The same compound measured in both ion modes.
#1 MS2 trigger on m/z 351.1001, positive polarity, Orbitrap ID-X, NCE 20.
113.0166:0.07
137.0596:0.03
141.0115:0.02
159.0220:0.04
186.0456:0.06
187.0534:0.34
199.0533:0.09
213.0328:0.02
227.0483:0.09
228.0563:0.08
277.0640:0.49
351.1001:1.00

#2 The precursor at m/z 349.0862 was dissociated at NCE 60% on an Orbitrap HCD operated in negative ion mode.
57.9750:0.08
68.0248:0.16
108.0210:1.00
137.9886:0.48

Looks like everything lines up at 350.0928 from 351.1001 as [M+H]+, 350.0935 from 349.0862 as [M-H]- neutral.
FORMULA	C16H18N2O5S
FRAGMENTS	from the [M-H]- precursor, 108.0210 C6H4O2-
SMILES	CCOC(=O)Cc1csc(NC(=O)COc2ccc(OC)cc2)n1
